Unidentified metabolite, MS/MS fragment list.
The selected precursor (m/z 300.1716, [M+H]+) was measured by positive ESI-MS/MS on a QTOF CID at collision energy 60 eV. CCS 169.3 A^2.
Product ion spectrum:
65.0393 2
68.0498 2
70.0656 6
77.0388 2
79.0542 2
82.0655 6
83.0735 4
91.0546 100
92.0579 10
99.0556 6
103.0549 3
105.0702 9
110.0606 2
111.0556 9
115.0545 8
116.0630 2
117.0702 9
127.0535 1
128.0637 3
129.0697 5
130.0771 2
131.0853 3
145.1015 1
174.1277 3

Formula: C17H21N3O2
Groups: amide; tertiary amine; benzene ring; pyrrolidine
Smiles: Cc1cc(NC(=O)CN2CCCC2Cc2ccccc2)no1
